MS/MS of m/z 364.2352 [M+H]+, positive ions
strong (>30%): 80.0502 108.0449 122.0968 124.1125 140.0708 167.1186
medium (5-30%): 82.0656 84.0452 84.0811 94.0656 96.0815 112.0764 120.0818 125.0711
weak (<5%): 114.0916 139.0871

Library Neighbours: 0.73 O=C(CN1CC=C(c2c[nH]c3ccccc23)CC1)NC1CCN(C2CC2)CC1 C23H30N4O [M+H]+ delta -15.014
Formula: C18H29N5O3
Fragments: 167.1186 C9H15N2O+; 124.1125 C8H14N+; 122.0968 C8H12N+; 108.0449 C6H6NO+; 80.0502 C5H6N+
Groups: amide, methoxy, tertiary amine, piperidine, pyrrolidine
Smiles: n1oc(C2CC(OC)CN2CC(=O)NC2CCN(C3CC3)CC2)nc1C
Instrument: Bruker timsTOF Pro 2
Collision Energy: 60 eV
Ccs: 187.2
